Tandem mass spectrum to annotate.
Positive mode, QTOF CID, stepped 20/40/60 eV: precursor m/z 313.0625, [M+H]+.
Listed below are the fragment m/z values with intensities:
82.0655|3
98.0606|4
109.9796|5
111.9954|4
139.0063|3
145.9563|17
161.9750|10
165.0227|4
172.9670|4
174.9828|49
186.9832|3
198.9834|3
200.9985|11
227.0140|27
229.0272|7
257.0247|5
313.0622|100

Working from [M+H]+: M = 313.0625 - 1.0073 = 312.0552 Da.
At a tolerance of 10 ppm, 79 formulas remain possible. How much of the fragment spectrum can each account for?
C13H14Cl2N4O +2.4 ppm, 95%
C12H14ClN4O2P +3.0 ppm, 95%
C11H10ClFN6O2 +4.6 ppm, 95%
C10H10FN6O3P +5.2 ppm, 95%
Fragment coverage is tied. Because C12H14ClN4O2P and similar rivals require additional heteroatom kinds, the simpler C13H14Cl2N4O is chosen (+2.4 ppm; RDBE 8).
Fragment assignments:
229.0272 C11H6ClN4+, loss of C2H9ClO
227.0140 C10H9Cl2N2+, loss of C3H6N2O
200.9985 C8H7Cl2N2+, loss of C5H8N2O
174.9828 C6H5Cl2N2+, loss of C7H10N2O
145.9563 C5H2Cl2N+, loss of C8H13N3O
111.9954 C5H3ClN+, loss of C8H12ClN3O
109.9796 C5HClN+, loss of C8H14ClN3O
Matched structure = 3,5-dichloro-2-[4-(3-methyl-1,2,4-oxadiazol-5-yl)piperidin-1-yl]pyridine, C13H14Cl2N4O, Cc1noc(C2CCN(c3ncc(Cl)cc3Cl)CC2)n1
